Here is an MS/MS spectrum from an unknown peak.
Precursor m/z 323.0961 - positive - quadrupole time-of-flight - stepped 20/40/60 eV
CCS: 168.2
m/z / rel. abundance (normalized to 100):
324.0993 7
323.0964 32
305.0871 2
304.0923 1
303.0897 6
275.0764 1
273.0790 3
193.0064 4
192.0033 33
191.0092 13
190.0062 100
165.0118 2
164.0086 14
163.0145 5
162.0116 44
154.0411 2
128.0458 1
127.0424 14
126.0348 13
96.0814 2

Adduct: [M+H]+
Neutral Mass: 322.0884
Precursor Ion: C16H17ClFN2O2+
Fragments: 303.0897 C16H16ClN2O2+; 273.0790 C15H14ClN2O+; 126.0348 C6H5FNO+
Neutral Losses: FH (hydrogen fluoride) to 303.0897
Formula: C16H16ClFN2O2
Rdbe: 9
Groups: amide, alcohol, benzene ring, pyridine, piperidine, aryl chloride
Smiles: O=C(c1ccc(Cl)c2cccnc12)N1CCCC(F)(CO)C1
